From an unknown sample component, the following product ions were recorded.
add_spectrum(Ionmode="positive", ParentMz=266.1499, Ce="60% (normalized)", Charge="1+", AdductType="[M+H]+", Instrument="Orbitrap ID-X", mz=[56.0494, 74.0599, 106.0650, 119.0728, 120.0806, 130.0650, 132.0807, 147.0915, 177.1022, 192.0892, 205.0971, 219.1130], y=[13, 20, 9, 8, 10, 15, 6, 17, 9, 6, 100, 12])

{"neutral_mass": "265.1426", "precursor_ion": "C13H20N3O3+", "fragments": "219.1130 C12H15N2O2+; 205.0971 C11H13N2O2+; 177.1022 C10H13N2O+; 147.0915 C9H11N2+; 130.0650 C9H8N+; 120.0806 C8H10N+; 74.0599 C3H8NO+; 56.0494 C3H6N+", "formula": "C13H19N3O3", "rdbe": "6", "groups": "lactam, alcohol, primary amine, aniline nitrogen, benzene ring, morpholine", "smiles": "NCC(O)CNc1ccc(N2CCOCC2=O)cc1", "name": "4-[4-[[(2S)-3-amino-2-hydroxypropyl]amino]phenyl]morpholin-3-one"}
